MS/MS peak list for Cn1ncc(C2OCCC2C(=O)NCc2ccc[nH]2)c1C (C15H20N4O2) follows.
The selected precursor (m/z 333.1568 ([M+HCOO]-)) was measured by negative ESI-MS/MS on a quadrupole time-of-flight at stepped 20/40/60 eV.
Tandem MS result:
mz,intensity,formula
135.093,10,C8H11N2-
147.057,4,C8H7N2O-
178.098,13,C9H12N3O-
208.109,100,C10H14N3O2-
287.151,26,C15H19N4O2-
Collision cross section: 174.7
